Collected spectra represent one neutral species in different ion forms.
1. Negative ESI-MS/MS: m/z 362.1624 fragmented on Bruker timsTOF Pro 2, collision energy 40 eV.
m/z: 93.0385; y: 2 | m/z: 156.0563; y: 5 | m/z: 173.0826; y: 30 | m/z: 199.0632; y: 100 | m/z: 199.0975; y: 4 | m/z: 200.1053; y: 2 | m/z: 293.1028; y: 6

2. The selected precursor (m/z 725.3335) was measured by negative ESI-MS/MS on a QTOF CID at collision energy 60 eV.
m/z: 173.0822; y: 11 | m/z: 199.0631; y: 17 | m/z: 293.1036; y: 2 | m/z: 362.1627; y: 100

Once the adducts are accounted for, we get 363.1697 from 362.1624 as [M-H]-; 363.1704 from 725.3335 as [2M-H]-.
Question: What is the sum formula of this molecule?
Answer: C20H21N5O2
Question: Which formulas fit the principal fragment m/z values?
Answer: from the [M-H]- precursor, 199.0632 C10H7N4O-, 173.0826 C9H9N4-, 156.0563 C9H6N3-
Question: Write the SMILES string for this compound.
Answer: Cc1nc(-c2cccc(NC(=O)c3ccccc3N3CCOCC3)c2)n[nH]1
